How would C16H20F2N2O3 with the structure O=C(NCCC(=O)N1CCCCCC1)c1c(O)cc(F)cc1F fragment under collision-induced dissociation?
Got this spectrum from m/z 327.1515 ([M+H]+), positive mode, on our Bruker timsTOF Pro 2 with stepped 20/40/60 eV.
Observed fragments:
83.0857 [3]
98.0967 [3]
100.1126 [42]
101.0203 [8]
126.0918 [6]
154.1234 [50]
157.0102 [100]
171.1500 [43]
186.0366 [7]
228.0472 [15]
327.1523 [40]
